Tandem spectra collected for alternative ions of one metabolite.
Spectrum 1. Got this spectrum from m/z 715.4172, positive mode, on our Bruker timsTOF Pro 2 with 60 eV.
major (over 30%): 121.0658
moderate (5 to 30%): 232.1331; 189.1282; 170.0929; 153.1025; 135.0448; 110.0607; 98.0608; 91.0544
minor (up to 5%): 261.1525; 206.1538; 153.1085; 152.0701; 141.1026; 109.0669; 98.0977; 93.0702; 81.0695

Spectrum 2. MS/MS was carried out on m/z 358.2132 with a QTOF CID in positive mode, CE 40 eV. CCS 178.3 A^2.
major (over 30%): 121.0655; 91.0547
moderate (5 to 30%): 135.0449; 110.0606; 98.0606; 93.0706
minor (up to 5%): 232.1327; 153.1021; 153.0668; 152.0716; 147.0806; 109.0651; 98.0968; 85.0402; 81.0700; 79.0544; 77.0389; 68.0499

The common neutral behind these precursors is 357.2050 from 715.4172 as [2M+H]+; 357.2059 from 358.2132 as [M+H]+.
Formula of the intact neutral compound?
C20H27N3O3
Annotate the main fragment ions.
from the [2M+H]+ precursor, 232.1331 C14H18NO2+; 189.1282 C13H17O+; 153.1025 C8H13N2O+; 121.0658 C8H9O+; 98.0608 C5H8NO+
Proposed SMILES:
COc1ccccc1C1(CNC(=O)NCc2c(C)noc2C)CCCC1
